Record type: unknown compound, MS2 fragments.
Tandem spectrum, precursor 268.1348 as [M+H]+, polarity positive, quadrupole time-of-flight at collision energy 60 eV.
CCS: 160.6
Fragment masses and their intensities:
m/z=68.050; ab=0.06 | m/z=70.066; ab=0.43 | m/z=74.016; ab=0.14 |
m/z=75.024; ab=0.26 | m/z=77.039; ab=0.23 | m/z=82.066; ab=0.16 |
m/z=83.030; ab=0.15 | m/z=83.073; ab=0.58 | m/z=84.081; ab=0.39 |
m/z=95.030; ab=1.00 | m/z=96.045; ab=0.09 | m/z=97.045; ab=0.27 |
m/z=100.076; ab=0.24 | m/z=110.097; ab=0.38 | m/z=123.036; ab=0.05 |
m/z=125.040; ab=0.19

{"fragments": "95.030 C6H4F+; 83.073 C5H9N+; 70.066 C4H8N+", "diagnostic_ions": "77.039 = phenyl; 70.066 = pyrrolinium (proline/pyrrolidine immonium)", "formula": "C14H18FNO3", "smiles": "O=C(O)C1CCCN1CCCOc1ccc(F)cc1", "name": "(2R)-1-[3-(4-fluorophenoxy)propyl]pyrrolidine-2-carboxylic acid"}
